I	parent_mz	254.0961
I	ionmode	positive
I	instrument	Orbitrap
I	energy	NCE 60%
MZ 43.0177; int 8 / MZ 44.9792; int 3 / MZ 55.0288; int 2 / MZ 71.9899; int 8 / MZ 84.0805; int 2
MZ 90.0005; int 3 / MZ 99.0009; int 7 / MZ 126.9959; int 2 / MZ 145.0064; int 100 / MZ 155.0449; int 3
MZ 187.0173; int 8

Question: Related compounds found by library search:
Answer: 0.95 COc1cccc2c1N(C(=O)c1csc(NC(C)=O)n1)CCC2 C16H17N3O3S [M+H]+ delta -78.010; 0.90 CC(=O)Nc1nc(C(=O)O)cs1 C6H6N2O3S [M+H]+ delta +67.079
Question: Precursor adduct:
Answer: [M+H]+
Question: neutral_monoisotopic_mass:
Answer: 253.0885
Question: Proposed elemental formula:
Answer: C11H15N3O2S
Question: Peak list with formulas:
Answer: 99.0009 C3H3N2S+, 43.0177 C2H3O+
Question: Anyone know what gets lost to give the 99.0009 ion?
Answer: C8H13NO2
Question: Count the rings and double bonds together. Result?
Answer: 6
Question: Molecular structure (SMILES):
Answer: CC(=O)Nc1nc(C(=O)N2CCCCC2)cs1
